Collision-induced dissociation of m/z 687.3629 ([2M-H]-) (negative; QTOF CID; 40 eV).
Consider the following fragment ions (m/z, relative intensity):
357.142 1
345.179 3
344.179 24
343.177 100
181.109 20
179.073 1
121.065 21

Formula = C18H24N4O3
Fragments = 343.177 C18H23N4O3-, 181.109 C8H13N4O-, 121.065 C8H9O-
Groups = amide, benzene ring
Smiles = Cc1cccc(C)c1OCC(=O)N(C)CC1OCCC1c1ncn[nH]1
